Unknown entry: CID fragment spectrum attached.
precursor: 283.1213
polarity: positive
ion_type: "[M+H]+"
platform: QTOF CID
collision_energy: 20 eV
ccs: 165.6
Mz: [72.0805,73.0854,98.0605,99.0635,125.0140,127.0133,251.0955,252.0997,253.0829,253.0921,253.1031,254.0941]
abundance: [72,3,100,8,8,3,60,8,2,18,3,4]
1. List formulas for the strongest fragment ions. 251.0955 C13H16ClN2O+, 98.0605 C5H8NO+, 72.0805 C4H10N+
2. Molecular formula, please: C14H19ClN2O2
3. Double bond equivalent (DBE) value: 6
4. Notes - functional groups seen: methoxy, urea, benzene ring, aryl chloride
5. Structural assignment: C1CC1N(C)C(=O)NCC(OC)c1ccc(Cl)cc1
